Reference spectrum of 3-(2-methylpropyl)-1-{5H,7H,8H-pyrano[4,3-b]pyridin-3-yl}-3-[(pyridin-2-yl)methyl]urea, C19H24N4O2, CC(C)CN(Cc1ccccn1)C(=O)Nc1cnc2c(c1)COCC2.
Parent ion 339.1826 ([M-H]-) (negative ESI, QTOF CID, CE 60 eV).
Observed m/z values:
78.0357 8
104.0506 52
119.0607 100
134.0611 32
145.0395 28
147.0552 8
149.0717 39
161.1083 13
Ion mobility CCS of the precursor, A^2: 191.6
